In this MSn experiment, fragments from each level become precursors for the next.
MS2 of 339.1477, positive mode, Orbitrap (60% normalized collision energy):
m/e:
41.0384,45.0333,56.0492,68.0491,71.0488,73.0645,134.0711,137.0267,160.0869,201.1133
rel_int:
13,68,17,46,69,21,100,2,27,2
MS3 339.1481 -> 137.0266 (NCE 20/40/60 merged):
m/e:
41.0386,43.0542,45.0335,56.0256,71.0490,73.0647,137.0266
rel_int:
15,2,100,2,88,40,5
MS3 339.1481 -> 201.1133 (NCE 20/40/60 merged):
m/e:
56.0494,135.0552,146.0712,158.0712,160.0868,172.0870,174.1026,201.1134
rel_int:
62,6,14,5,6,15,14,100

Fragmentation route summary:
C15H23N4O3S+ -(C11H14N4)-> C4H9O3S+
C15H23N4O3S+ -(C4H10O3S)-> C11H13N4+
adduct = [M+H]+
formula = C15H22N4O3S
smiles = COCCCS(=O)(=O)N1CCN(c2nccc(C)c2C#N)CC1
